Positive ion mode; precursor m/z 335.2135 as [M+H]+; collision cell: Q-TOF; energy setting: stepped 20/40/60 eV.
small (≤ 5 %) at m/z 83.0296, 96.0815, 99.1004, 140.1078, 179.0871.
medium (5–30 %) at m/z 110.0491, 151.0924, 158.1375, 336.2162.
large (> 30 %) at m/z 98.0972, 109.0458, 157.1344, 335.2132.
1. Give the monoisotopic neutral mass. 334.2057
2. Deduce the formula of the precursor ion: C19H28FN2O2+
3. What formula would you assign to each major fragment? 157.1344 C8H17N2O+, 109.0458 C7H6F+, 98.0972 C6H12N+
4. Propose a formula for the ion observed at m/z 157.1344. C8H17N2O+
5. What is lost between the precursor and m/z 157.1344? C11H11FO
6. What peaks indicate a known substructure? 109.0458 = fluorobenzyl
7. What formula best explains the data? C19H27FN2O2
8. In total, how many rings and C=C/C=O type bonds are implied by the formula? 7
9. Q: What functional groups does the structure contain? amide, benzene ring, piperidine, aryl fluoride
10. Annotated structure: CC(=O)NCC1CCN(C(=O)C(C)CCc2ccccc2F)CC1
